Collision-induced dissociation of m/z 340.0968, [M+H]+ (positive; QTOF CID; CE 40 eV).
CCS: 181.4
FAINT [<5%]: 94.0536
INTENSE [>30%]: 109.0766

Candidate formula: C14H17N3O5S
Write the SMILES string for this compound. CCc1cc(CNS(=O)(=O)c2ccc(C(=O)O)c(OC)c2)[nH]n1
